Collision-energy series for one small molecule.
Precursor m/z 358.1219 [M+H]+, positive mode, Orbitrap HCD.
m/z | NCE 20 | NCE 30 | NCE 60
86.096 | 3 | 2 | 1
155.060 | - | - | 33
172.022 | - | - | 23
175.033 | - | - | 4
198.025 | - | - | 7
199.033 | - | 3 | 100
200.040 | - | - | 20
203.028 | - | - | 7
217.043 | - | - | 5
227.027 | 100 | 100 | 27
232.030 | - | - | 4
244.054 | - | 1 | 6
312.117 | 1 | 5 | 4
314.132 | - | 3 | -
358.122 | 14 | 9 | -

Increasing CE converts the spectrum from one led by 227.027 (C12H7N2OS+) to one led by 199.033 (C11H7N2S+).
Anyone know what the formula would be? C18H19N3O3S. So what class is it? Carboxylic acids and derivatives / Amino acids, peptides, and analogues. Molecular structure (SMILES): CCC(C)C(NC(=O)c1ccc2nc(-n3cccc3)sc2c1)C(=O)O.
